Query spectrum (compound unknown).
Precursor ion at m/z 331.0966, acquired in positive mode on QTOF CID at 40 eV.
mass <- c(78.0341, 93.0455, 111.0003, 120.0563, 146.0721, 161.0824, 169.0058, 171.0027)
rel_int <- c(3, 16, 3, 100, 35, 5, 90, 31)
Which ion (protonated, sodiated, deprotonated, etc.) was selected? [M+H]+. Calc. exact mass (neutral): 330.0884. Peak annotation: 169.0058 C8H6ClO2+; 161.0824 C8H9N4+; 146.0721 C8H8N3+; 120.0563 C6H6N3+; 111.0003 C6H4Cl+. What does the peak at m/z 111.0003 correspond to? C6H4Cl+. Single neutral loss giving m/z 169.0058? C8H10N4. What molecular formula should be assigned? C16H15ClN4O2. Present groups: amide, methoxy, benzene ring, pyridine, aryl chloride. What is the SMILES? c1cccn2c(C(C)NC(=O)c3cc(Cl)ccc3OC)nnc12.
